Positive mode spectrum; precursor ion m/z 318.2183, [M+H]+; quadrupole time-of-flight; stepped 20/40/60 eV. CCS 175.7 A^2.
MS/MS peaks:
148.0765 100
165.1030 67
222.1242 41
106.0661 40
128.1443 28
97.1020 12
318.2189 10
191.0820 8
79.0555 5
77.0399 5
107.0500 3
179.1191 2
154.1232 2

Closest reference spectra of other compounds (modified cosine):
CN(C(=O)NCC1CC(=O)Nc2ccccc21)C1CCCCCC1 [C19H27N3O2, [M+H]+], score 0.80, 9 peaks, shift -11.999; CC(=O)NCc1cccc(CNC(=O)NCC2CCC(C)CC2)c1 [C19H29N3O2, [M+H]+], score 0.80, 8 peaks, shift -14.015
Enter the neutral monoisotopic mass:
317.2103
Formula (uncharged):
C18H27N3O2
Can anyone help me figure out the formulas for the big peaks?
222.1242 C11H16N3O2+; 191.0820 C10H11N2O2+; 165.1030 C9H13N2O+; 148.0765 C9H10NO+; 128.1443 C8H18N+; 106.0661 C7H8N+; 97.1020 C7H13+; 79.0555 C6H7+
Hallmark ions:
77.0399 = phenyl
Report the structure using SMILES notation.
CC(=O)Nc1cccc(CNC(=O)N(C)C2CCCCCC2)c1
Name:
N-[3-({[cycloheptyl(methyl)carbamoyl]amino}methyl)phenyl]acetamide
